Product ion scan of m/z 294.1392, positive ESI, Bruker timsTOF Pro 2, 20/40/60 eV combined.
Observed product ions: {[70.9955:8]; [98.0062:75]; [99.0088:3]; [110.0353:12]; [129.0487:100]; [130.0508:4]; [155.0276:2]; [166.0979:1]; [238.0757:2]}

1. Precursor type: [M+H]+
2. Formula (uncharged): C13H19N5OS
3. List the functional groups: urea, pyrazole, thiazole
4. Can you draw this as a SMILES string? CN(Cc1cscn1)C(=O)Nc1cnn(C(C)(C)C)c1
